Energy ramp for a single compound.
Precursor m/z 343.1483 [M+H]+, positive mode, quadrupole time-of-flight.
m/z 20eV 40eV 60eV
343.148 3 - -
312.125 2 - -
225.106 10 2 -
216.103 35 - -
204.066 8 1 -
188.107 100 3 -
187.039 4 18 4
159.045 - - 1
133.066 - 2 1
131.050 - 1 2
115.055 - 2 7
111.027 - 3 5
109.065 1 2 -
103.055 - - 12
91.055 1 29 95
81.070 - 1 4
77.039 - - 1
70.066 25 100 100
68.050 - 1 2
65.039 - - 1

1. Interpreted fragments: 103.055 C8H7+; 91.055 C7H7+; 70.066 C4H8N+
2. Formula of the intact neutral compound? C19H22N2O2S
3. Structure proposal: O=C(NCCc1cccs1)C1CCCN1C(=O)Cc1ccccc1
